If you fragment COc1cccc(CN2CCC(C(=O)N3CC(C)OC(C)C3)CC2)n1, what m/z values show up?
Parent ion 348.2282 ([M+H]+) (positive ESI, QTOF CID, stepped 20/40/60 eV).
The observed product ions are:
strong (>30%): 122.061 [C7H8NO+] 233.129 [C13H17N2O2+] 348.229 [C19H30N3O3+]
medium (5-30%): 77.039 [C6H5+] 96.082 [C6H10N+] 110.061 [C6H8NO+] 124.076 [C7H10NO+] 151.087 [C8H11N2O+] 205.134 [C12H17N2O+] 210.149 [C12H20NO2+]
weak (<5%): 79.054 [C6H7+] 94.066 [C6H8N+]
